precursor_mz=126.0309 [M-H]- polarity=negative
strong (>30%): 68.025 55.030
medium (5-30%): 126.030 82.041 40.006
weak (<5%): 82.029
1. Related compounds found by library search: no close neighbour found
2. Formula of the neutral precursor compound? C4H5N3O2
3. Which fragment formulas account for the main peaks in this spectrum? 82.041 C3H4N3-, 68.025 C2H2N3-
4. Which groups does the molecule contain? carboxylic acid
5. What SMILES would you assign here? O=C(O)Cn1cnnc1
6. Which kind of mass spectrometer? Orbitrap ID-X
7. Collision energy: stepped or merged NCE 15/20/60
